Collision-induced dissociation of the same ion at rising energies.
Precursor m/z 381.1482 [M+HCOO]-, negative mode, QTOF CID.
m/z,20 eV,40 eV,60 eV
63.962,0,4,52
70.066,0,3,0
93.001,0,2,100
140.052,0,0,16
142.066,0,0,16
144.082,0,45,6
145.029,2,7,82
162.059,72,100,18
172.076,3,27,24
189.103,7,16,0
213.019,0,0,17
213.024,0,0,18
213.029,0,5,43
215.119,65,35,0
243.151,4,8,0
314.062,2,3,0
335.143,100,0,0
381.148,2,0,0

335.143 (C17H23N2O3S-) is most intense at low collision energy but is overtaken by 93.001 (C2H5O2S-) at high collision energy.
Proposed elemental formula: C17H24N2O3S
Tentative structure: CC1C(C)S(=O)(=O)CCN1C(=O)NCc1ccc2c(c1)CCC2
